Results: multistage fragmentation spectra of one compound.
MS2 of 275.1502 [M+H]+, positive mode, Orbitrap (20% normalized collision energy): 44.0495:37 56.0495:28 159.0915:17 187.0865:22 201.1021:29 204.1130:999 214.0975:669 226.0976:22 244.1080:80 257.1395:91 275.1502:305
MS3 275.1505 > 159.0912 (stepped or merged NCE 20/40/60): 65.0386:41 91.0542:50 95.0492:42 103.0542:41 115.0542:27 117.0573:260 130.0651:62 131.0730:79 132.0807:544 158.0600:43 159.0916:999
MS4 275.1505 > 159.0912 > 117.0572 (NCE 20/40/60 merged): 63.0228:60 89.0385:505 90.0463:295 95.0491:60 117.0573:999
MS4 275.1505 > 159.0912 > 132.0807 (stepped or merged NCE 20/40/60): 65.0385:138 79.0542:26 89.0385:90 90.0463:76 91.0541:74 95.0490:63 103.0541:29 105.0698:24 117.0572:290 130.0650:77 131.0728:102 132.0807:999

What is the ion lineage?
C14H19N4O2+ -(C4H8N2O2)-> C10H11N2+ -(C2H4N)-> C8H7N+
C14H19N4O2+ -(C4H8N2O2)-> C10H11N2+ -(CHN)-> C9H10N+
formula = C14H18N4O2
smiles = O=C(CNC)Nc1c(C)n(C)n(-c2ccccc2)c1=O
